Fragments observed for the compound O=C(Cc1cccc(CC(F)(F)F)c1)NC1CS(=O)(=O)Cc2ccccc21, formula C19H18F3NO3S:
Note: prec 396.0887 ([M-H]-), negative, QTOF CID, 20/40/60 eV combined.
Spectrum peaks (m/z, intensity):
above 30% of base peak | 173.059 [C9H8F3-] 396.089 [C19H17F3NO3S-] 115.056 [C9H7-] 179.017 [C9H7O2S-]
5-30% | 158.061 [C10H8NO-] 332.129 [C19H17F3NO-] 376.082 [C19H16F2NO3S-] 302.117 [C18H15F3N-]
below 5% | 312.121 199.040 148.023 [C8H6NS-] 300.101 [C18H13F3N-]
CCS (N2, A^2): 190.1
